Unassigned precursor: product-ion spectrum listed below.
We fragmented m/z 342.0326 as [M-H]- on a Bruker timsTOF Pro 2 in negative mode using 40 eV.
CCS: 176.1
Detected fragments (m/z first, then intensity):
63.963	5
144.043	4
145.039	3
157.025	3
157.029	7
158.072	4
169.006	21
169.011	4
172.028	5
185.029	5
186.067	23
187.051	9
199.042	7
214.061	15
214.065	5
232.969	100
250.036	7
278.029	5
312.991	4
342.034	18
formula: C13H14ClN3O4S
smiles: CCn1cc(NS(=O)(=O)c2cc3c(cc2Cl)OCCO3)cn1
